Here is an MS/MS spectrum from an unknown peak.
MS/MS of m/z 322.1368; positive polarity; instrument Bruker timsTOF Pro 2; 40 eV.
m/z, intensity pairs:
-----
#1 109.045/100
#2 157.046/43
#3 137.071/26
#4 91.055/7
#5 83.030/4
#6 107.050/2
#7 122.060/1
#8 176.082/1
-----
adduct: [M+H]+
formula: C16H17F2N3O2
smiles: O=c1c2c(ncn1Cc1ccccc1OC(F)F)CCNCC2
